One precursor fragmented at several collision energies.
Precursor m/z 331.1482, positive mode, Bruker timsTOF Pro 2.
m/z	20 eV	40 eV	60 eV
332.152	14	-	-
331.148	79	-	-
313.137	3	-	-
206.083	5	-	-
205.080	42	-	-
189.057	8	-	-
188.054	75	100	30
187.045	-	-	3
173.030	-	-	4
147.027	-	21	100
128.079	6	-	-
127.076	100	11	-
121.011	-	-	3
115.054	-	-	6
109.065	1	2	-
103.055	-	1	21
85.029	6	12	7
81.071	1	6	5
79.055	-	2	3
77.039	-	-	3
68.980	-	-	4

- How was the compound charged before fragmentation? [M+H]+
- Molecular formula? C18H22N2O2S
- Proposed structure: Cc1nc(-c2cccc(CNC(=O)CCC3CCCO3)c2)cs1
- State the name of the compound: N-{[3-(2-methyl-1,3-thiazol-4-yl)phenyl]methyl}-3-(oxolan-2-yl)propanamide
